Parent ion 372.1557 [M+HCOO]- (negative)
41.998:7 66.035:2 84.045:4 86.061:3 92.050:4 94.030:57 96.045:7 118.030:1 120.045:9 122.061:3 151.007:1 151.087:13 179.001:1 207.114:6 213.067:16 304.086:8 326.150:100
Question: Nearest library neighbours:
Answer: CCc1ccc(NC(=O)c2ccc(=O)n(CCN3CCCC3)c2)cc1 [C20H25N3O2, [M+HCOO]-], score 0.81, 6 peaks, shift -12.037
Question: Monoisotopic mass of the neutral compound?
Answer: 327.1583
Question: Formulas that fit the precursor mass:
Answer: C18H21N3O3 (-2.4 ppm), C11H26N3O6P (+4.8 ppm), C11H27ClN5O2P (-4.9 ppm); 18 CHNOPSFCl formulas within 5 ppm
Question: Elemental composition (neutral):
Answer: C18H21N3O3
Question: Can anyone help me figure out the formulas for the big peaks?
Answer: 326.150 C18H20N3O3-, 213.067 C12H9N2O2-, 94.030 C5H4NO-
Question: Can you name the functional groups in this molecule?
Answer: amide; tertiary amine; benzene ring; pyridine; morpholine
Question: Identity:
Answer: 1-[2-(MORPHOLIN-4-YL)ETHYL]-6-OXO-N-PHENYL-1,6-DIHYDROPYRIDINE-3-CARBOXAMIDE
Question: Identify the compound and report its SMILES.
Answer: c1cccc(NC(=O)c2ccc(=O)n(CCN3CCOCC3)c2)c1
Question: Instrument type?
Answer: Orbitrap ID-X, MSn scans merged into one pseudo-MS2
Question: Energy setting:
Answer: NCE 15/20/40/60 merged
